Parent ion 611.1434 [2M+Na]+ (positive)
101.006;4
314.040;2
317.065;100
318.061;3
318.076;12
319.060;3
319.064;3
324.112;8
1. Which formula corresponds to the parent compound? C10H13F3N4OS
2. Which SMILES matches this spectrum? CC1CCC(C(N)=O)CN1c1nnc(C(F)(F)F)s1
3. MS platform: Bruker timsTOF Pro 2
4. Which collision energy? 40 eV
5. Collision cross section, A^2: 210.7
